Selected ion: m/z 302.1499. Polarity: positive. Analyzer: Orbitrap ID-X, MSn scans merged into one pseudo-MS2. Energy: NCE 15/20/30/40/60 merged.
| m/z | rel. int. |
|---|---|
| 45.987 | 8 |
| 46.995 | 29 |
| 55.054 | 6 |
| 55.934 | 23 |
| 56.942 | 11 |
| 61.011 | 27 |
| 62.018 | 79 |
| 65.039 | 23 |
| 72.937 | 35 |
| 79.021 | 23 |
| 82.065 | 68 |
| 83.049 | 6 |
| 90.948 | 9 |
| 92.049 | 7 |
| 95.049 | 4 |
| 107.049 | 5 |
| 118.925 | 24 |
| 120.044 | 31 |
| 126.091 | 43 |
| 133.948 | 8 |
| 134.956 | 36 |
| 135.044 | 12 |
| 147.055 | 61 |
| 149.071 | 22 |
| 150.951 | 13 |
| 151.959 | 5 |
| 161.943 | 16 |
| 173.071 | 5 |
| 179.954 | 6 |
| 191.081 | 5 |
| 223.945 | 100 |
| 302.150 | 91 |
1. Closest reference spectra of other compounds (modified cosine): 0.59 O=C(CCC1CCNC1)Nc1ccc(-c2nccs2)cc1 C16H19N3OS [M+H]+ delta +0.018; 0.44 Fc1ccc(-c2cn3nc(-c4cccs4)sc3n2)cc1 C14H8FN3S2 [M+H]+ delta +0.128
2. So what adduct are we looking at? [M+H]+
3. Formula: C16H19N3O3
4. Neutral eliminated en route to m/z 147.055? C8H13NO2
5. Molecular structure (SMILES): c1ccc2c(c1)OCC(c1noc(CC3CCNCC3)n1)O2
